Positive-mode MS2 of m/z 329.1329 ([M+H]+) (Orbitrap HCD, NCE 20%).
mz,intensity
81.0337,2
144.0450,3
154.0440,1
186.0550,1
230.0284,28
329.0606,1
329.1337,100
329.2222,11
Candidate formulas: C18H17F5 (+1.8 ppm), C8H21FN8OS2 (-2.3 ppm), C18H20N2O2S (+3.3 ppm); 28 CHNOPSFCl formulas within 5 ppm. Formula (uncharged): C18H20N2O2S. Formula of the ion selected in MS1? C18H21N2O2S+. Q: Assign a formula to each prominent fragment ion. 230.0284 C12H8NO2S+, 144.0450 C9H6NO+. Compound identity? N-{3-[(4-methylpiperidin-1-yl)carbonyl]phenyl}thiophene-2-carboxamide. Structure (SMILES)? CC1CCN(C(=O)c2cccc(NC(=O)c3cccs3)c2)CC1.
